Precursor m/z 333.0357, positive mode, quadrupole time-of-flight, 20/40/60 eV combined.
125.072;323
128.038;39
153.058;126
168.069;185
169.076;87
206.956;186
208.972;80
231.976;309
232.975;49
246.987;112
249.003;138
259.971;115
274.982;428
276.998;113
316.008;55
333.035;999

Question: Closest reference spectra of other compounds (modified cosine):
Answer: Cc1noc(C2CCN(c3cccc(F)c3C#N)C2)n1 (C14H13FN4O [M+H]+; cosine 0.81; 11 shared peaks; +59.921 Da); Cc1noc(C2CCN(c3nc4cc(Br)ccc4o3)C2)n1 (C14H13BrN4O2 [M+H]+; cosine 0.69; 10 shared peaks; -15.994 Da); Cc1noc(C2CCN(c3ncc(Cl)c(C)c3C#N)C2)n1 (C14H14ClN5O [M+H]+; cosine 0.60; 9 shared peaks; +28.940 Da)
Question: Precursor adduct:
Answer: [M+H]+
Question: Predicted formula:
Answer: C14H13BrN4O
Question: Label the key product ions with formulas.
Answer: 274.982 C12H8BrN2O+; 231.976 C11H7BrN+; 125.072 C6H9N2O+
Question: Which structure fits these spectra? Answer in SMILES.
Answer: Cc1noc(C2CCN(c3cccc(Br)c3C#N)C2)n1
